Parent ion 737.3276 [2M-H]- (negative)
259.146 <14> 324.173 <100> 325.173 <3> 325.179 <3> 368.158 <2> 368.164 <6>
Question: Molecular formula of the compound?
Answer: C20H23N3O4
Question: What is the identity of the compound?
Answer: 1-(4-{cyclopropyl[(oxolan-3-yl)methyl]carbamoyl}phenyl)-5-methyl-1H-pyrazole-4-carboxylic acid
Question: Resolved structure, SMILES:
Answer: Cc1c(C(=O)O)cnn1-c1ccc(C(=O)N(CC2CCOC2)C2CC2)cc1
Question: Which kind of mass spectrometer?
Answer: Bruker timsTOF Pro 2
Question: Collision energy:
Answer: 60 eV
Question: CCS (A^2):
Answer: 240.1
